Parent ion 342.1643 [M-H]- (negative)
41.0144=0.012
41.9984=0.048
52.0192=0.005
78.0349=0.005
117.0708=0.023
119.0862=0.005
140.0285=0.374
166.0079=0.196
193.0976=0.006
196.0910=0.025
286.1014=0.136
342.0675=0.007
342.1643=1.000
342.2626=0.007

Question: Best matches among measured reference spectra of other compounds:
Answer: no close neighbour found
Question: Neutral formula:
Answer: C19H25N3OS
Question: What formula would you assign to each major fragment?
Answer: 286.1014 C15H16N3OS-, 166.0079 C6H4N3OS-, 140.0285 C5H6N3S-, 41.9984 CNO-
Question: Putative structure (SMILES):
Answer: CCC(C(=O)Nc1c2c(nn1C(C)(C)C)CSC2)c1ccccc1
Question: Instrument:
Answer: Orbitrap ID-X, MSn scans merged into one pseudo-MS2
Question: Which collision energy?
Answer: merged NCE 20/40/45/60
